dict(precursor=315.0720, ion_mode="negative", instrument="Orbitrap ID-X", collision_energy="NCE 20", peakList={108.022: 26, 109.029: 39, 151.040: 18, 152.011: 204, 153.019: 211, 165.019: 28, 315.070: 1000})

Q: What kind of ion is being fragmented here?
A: [M-H]-
Q: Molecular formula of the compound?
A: C13H16O9
Q: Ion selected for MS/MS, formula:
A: C13H15O9-
Q: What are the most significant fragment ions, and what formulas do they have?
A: 153.019 C7H5O4-, 152.011 C7H4O4-, 109.029 C6H5O2-
Q: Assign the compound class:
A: Organooxygen compounds / Carbohydrates and carbohydrate conjugates
Q: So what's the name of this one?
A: 5-(beta-D-glucopyranosyloxy)-2-hydroxybenzoic acid
Q: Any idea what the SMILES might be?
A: C(=O)(O)c1cc(OC2OC(CO)C(O)C(O)C2O)ccc1O
